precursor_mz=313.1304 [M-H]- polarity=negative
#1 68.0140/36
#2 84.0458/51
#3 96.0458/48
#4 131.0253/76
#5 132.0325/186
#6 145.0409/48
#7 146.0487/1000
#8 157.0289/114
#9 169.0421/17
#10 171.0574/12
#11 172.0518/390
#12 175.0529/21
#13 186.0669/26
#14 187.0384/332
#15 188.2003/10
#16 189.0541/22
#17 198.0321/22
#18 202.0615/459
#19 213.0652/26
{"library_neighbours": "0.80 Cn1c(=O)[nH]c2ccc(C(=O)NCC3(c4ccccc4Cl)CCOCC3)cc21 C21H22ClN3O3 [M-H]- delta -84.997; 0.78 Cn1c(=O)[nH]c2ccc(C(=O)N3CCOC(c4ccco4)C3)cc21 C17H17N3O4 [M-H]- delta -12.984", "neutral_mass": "314.1379", "candidate_formulas": "C16H18N4O3 (-0.7 ppm), C8H20ClFN8O2 (-1.6 ppm), C11H19ClN8O (+2.0 ppm), C14H25F3S2 (+8.6 ppm), C12H22N6S2 (+9.4 ppm); 40 CHNOPSFCl formulas within 10 ppm", "formula": "C16H18N4O3", "precursor_ion": "C16H17N4O3-", "fragments": "202.0615 C10H8N3O2-, 172.0518 C9H6N3O-, 146.0487 C8H6N2O-", "rdbe": "10", "groups": "amide, benzene ring, imidazole", "smiles": "CCc1nocc1CN(C)C(=O)c1ccc2[nH]c(=O)n(C)c2c1", "instrument": "Bruker timsTOF Pro 2", "collision_energy": "60 eV", "ccs": "265.6"}
